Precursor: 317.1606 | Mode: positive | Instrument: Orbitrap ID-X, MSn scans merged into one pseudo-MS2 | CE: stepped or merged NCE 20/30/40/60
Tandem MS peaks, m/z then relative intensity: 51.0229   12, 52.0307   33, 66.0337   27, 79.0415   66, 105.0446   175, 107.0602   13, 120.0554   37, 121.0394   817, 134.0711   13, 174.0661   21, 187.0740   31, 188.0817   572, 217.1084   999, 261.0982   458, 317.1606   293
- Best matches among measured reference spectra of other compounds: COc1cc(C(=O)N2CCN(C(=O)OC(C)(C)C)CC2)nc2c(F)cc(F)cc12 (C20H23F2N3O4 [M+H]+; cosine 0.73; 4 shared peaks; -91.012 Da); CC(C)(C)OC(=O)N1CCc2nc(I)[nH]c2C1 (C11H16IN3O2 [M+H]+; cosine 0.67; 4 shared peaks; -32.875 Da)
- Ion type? [M+H]+
- Assigned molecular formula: C16H20N4O3
- Which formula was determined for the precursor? C16H21N4O3+
- Losses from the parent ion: C4H8 (butene) to 261.0982, C5H8O2 (a Boc group, as isobutene + CO2) to 217.1084
- Please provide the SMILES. CC(C)(C)OC(=O)N1CC(Cc2nc(-c3ccncc3)no2)C1
